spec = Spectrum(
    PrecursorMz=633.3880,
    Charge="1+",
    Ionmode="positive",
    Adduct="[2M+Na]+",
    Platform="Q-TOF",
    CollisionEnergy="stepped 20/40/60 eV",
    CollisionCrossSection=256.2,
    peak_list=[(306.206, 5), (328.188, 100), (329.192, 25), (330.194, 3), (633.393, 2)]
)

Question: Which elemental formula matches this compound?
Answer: C18H27NO3
Question: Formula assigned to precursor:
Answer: C36H54N2NaO6+
